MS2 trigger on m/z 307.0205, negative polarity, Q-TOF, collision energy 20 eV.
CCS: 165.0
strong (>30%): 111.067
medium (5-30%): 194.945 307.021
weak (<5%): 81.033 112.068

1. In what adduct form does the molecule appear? [M-H]-
2. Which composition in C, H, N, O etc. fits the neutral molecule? C12H13BrN4O
3. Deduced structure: CN(Cc1nnc[nH]1)C(=O)Cc1cccc(Br)c1
